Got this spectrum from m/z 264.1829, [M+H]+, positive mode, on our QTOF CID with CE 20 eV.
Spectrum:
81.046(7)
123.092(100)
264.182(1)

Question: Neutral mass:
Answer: 263.1746
Question: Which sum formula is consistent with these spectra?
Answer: C13H21N5O
Question: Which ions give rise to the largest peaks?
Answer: 123.092 C7H11N2+; 81.046 C4H5N2+
Question: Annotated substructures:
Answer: pyrazole
Question: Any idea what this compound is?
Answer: 5-tert-butyl-N-[(1-propyl-1H-pyrazol-4-yl)methyl]-1,3,4-oxadiazol-2-amine
Question: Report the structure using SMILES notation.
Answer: CCCn1cc(CNc2nnc(C(C)(C)C)o2)cn1
